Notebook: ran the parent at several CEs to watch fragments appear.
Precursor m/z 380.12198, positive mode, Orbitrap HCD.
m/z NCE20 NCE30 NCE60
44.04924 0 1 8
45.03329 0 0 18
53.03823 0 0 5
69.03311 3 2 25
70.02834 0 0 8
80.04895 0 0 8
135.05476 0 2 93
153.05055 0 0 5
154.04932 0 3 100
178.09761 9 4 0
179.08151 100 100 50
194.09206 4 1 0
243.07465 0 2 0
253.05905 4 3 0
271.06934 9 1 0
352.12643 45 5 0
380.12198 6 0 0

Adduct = [M+H]+
Fragments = 352.12643 C17H17F3N3O2+; 179.08151 C9H11N2O2+; 135.05476 C7H7N2O+; 69.03311 C4H5O+
Formula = C18H16F3N3O3
Smiles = O=C1NCCN(C(=O)c2cc(C3CC3)on2)C1c1ccc(C(F)(F)F)cc1
